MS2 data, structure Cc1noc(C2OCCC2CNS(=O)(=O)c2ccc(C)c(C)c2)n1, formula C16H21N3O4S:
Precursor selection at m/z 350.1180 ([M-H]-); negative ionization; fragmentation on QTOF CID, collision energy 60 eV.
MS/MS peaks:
#Peak m/z	RA	assignment
63.962	45	O2S-
69.034	44	C4H5O-
77.964	77	NO2S-
77.967	77	NO2S-
78.975	55	HNO2S-
79.982	140	H2NO2S-
82.029	44	C4H4NO-
118.067	109
118.069	45
120.083	1000
123.059	48
169.030	44
169.035	35	C8H9O2S-
184.043	350	C8H10NO2S-
184.049	57
CCS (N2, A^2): 183.6
